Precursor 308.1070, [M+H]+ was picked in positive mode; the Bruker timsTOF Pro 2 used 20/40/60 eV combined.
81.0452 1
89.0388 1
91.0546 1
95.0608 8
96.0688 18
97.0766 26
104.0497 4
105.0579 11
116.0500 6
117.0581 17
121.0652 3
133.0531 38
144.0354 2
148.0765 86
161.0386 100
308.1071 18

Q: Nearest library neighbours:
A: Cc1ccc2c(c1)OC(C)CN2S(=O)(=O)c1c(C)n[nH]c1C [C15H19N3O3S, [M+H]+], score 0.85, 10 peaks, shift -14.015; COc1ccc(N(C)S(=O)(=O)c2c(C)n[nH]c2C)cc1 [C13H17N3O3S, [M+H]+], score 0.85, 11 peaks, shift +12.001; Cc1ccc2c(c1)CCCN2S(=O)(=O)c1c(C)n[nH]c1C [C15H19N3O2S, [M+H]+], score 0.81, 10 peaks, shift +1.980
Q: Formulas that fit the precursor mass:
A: C8H16F3N3O6 (+2.0 ppm), C14H17N3O3S (+2.2 ppm), C8H18N7O2PS (+5.5 ppm), C11H15F2N3O5 (+5.7 ppm), C12H14FN7S (-5.9 ppm); 45 CHNOPSFCl formulas within 10 ppm
Q: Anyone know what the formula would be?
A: C14H17N3O3S
Q: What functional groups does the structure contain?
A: methoxy; aniline nitrogen; sulfonamide; benzene ring; pyrazole
Q: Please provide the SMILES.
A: C1CN(S(=O)(=O)c2c(C)n[nH]c2C)c2ccc(OC)cc21
